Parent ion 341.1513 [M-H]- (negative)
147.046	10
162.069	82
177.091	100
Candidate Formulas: C19H28ClFS (+0.4 ppm), C19H22N2O4 (+1.8 ppm), C10H27N6O3PS (-5.0 ppm), C18H25F2O2P (+7.5 ppm), C14H20F2N6O2 (-8.8 ppm); 55 CHNOPSFCl formulas within 10 ppm
Formula: C19H22N2O4
Precursor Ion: C19H21N2O4-
Fragments: 177.091 C11H13O2-; 162.069 C10H10O2-; 147.046 C9H7O2-
Smiles: COc1cc2c(cc1OC)CCN(C(C(=O)O)c1cccnc1)CC2
Instrument: Bruker timsTOF Pro 2
Collision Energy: 20 eV
Ccs: 214.3
